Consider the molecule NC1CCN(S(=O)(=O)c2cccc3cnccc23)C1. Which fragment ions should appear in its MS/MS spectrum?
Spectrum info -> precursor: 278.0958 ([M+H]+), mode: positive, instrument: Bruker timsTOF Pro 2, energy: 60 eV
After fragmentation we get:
77.0392 65
101.0391 146
102.0466 187
117.0578 71
118.0653 104
128.0501 323
129.0578 999
146.0609 134
CCS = 162.6
